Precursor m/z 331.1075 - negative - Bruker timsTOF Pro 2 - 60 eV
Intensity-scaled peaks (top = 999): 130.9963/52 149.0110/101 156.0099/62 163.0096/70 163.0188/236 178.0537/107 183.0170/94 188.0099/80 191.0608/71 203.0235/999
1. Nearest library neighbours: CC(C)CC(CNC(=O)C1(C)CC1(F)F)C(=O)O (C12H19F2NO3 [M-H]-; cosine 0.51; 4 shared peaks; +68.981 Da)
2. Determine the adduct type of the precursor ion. [M-H]-
3. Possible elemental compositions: C15H16F4N2O2 (0.0 ppm), C10H22F2N4O2S2 (-1.3 ppm), C12H23ClF2N2O2S (+3.3 ppm), C11H23F2N2O3PS (+3.8 ppm), C13H18F2N4O2S (+8.8 ppm); 71 CHNOPSFCl formulas within 10 ppm
4. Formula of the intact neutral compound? C15H16F4N2O2
5. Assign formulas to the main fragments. 203.0235 C8H3F4N2-, 183.0170 C8H2F3N2-, 163.0096 C8HF2N2-
6. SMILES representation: COC1(CNc2cc(C(F)(F)F)c(F)cc2C#N)CCOCC1
